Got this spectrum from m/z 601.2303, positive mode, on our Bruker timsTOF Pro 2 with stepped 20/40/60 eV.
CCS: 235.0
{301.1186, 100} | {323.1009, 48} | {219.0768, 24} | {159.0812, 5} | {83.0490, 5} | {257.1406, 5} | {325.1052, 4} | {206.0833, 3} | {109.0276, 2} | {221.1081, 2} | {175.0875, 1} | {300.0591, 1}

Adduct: [2M+H]+
Formula: C16H16N2O4
Fragments: 301.1186 C16H17N2O4+; 219.0768 C11H11N2O3+; 83.0490 C5H7O+
Groups: amide, carbamate, benzene ring, furan
Smiles: Cc1ccoc1C(=O)Nc1cccc(N2CCOC2=O)c1C
